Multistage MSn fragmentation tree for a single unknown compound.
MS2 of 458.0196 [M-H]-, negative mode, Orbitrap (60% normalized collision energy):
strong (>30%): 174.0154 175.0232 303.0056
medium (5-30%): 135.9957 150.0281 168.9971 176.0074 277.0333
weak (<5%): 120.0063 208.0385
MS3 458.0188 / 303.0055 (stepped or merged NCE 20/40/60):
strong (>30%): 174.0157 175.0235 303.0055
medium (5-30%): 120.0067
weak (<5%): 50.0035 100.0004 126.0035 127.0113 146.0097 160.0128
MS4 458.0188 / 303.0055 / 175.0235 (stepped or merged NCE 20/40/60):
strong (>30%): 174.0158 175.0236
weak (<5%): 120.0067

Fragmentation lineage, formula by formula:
C18H10Cl2F4N5O-, minus C7H6ClNO gives C11H4ClF4N4-, minus C6H2ClF gives C5H2F3N4-
- Assigned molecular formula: C18H11Cl2F4N5O
- What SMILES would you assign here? O=C(NC(=Nc1cc(C(F)(F)F)[nH]n1)Nc1cc(F)cc(Cl)c1)c1cccc(Cl)c1
- Identity: Parimifasor
